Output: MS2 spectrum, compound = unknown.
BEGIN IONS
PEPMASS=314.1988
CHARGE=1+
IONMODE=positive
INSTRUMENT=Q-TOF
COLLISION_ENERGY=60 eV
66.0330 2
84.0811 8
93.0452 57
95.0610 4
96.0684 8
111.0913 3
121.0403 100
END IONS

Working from [M+H]+: M = 314.1988 - 1.0073 = 313.1915 Da.
How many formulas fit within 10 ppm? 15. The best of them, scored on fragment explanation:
C14H24FN5O2 +0.4 ppm, 100%
C15H28N3O2P -1.2 ppm, 100%
C17H23N5O +4.0 ppm, 100%
C14H27N5OS -6.7 ppm, 100%
Fragment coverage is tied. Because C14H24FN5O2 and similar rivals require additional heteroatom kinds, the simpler C17H23N5O is chosen (+4.0 ppm; RDBE 9).
Interpreting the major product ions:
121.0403 C6H5N2O+, loss of C11H19N3
96.0684 C5H8N2+, loss of C12H16N3O
95.0610 C5H7N2+, loss of C12H17N3O
93.0452 C5H5N2+, loss of C12H19N3O
84.0811 C5H10N+, loss of C12H14N4O; tetrahydropyridinium (piperidine type)
Substructure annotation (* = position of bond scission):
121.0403 *C(=O)c1cncnc1C
95.0610 *c1cncnc1C
93.0452 *c1cncnc1C
84.0811 *C1CCCN(*)C1
The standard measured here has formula C17H23N5O and structure Cc1ncncc1C(=O)N1CCCC(n2ccnc2C(C)C)C1.
